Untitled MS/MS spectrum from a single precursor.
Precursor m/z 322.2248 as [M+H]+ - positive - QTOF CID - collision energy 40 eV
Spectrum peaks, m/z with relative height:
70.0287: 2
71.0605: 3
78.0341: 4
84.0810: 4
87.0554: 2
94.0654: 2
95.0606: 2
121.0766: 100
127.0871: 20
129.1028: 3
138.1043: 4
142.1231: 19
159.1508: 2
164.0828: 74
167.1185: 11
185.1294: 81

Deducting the [M+H]+ adduct from the precursor gives 322.2248 - 1.0073 = 321.2175 Da.
Neutral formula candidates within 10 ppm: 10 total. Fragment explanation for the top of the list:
C13H28FN5O3 -0.3 ppm, 64%
C14H32N3O3P -1.9 ppm, 64%
C16H27N5O2 +3.3 ppm, 100%
C13H31N5O2S -7.2 ppm, 42%
The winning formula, C16H27N5O2, shows a +3.3 ppm deviation and RDBE 6.
My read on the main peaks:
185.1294 C9H17N2O2+, loss of C7H11N3
167.1185 C9H15N2O+, loss of C7H13N3O
164.0828 C8H10N3O+, loss of C8H18N2O
142.1231 C8H16NO+, loss of C8H12N4O
127.0871 C6H11N2O+, loss of C10H17N3O
121.0766 C7H9N2+, loss of C9H19N3O2
78.0341 C5H4N+, loss of C11H24N4O2
Portions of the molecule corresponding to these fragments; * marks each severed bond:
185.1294 *C(=O)NCCN1CC(C)OC(C)C1
164.0828 *C(=O)NCCNc1ccccn1
142.1231 *CCN1CC(C)OC(C)C1
121.0766 *CCNc1ccccn1
Everything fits CC1CN(CCNC(=O)NCCNc2ccccn2)CC(C)O1, a C16H27N5O2 molecule.
